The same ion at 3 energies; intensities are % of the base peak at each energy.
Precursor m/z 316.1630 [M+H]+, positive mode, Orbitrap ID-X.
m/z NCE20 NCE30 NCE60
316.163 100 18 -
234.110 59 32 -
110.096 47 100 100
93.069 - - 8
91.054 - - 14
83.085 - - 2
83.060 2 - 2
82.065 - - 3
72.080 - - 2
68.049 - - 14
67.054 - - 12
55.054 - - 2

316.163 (C15H21F3N3O+) dominates at low energy and 110.096 (C7H12N+) at high energy.
fragments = 234.110 C11H15F3NO+, 110.096 C7H12N+, 91.054 C7H7+, 68.049 C4H6N+, 67.054 C5H7+
formula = C15H20F3N3O
smiles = Cc1cnn(C2CC3CCC(C2)N3C(=O)CCC(F)(F)F)c1
